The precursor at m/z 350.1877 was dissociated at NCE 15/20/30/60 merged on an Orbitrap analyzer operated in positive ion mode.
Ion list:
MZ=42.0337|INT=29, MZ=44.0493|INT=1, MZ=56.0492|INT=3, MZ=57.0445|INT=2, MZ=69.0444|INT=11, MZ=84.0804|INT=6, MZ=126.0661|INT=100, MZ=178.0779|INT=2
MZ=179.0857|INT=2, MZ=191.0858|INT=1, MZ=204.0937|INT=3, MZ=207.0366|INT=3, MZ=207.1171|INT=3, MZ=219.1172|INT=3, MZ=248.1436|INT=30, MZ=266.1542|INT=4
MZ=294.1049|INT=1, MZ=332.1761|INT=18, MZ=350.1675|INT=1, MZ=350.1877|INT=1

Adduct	[M+H]+
Formula	C21H23N3O2
Smiles	Cc1noc(CN2CCC(O)(c3ccc(-c4ccccc4)cc3)CC2)n1
